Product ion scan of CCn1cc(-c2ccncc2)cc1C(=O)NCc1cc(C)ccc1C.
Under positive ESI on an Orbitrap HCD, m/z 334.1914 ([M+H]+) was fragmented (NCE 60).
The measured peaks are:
Tall (>30%): [199.0866 173.1073 171.0552]
Medium (5-30%): [200.0818 158.0837 144.0679 119.0852]
